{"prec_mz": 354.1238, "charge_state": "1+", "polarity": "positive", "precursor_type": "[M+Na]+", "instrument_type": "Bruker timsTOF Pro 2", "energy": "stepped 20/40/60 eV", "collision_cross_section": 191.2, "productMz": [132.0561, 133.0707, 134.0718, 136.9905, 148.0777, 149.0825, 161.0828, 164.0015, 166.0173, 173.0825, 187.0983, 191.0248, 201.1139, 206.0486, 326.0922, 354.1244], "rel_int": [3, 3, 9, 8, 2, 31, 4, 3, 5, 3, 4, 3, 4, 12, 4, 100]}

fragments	161.0828 C10H11NO+; 149.0825 C9H11NO+; 134.0718 C7H8N3+
formula	C17H18FN3O3
groups	amide, benzene ring, aryl fluoride
smiles	O=C(NCC1CCOC1c1nc(C2CC2)no1)c1ccccc1F
